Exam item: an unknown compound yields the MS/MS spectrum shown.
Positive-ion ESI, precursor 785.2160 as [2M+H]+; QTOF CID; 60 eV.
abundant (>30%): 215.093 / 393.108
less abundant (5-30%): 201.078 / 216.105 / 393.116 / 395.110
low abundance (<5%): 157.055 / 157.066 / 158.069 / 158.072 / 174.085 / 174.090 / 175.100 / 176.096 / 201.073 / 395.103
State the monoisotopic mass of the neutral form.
392.1040
Determine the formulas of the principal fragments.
215.093 C11H11N4O+, 201.078 C10H9N4O+, 157.066 C11H9O+
Which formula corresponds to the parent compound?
C21H17ClN4O2
Putative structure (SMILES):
Cn1cnnc1-c1cccc(NC(=O)COc2ccc(Cl)c3ccccc23)c1
